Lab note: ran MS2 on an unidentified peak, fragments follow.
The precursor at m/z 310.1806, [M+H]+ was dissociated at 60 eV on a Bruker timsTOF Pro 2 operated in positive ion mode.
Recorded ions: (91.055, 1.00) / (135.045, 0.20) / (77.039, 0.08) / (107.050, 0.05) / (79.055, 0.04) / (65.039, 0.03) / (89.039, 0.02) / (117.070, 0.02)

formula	C20H23NO2
groups	carboxylic acid; tertiary amine; benzene ring
smiles	CN(Cc1cccc(C(=O)O)c1)C1CCCC1c1ccccc1
